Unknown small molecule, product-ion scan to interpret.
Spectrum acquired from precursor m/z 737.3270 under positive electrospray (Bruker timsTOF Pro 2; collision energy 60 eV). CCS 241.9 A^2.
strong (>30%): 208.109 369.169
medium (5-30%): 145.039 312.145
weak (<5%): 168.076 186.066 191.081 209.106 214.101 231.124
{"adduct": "[2M+H]+", "neutral_mass": "368.1597", "precursor_ion": "C36H41N12O6+", "fragments": "231.124 C12H15N4O+, 208.109 C10H14N3O2+, 191.081 C10H11N2O2+, 186.066 C10H8N3O+, 168.076 C7H10N3O2+, 145.039 C8H5N2O+", "formula": "C18H20N6O3", "rdbe": "12", "groups": "amide, pyridine, pyrrolidine, pyrazole, pyrimidine", "smiles": "c1c(N2CCC(NC(=O)c3ccn4nccc4c3)C2)n(C)c(=O)n(C)c1=O"}
